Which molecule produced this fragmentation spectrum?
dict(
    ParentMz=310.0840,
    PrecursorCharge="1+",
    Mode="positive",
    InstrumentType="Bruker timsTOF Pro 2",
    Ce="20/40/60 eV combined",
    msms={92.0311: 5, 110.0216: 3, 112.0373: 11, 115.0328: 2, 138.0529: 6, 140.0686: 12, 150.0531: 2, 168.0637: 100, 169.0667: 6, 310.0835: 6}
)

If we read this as [M+H]+, the neutral should be 310.0840 - 1.0073 = 309.0767 Da.
formula_candidates=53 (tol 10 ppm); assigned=C11H14F3N3O2S; error=+2.7 ppm; rdbe=5
Can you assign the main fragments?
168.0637 C6H9F3NO+, loss of C5H6N2OS
140.0686 C5H9F3N+, loss of C6H6N2O2S
138.0529 C5H7F3N+, loss of C6H8N2O2S
112.0373 C3H5F3N+, loss of C8H10N2O2S
92.0311 C3H4F2N+, loss of C8H11FN2O2S
The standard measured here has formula C11H14F3N3O2S and structure O=C(NCc1nccs1)C1COCCN1CC(F)(F)F.
Without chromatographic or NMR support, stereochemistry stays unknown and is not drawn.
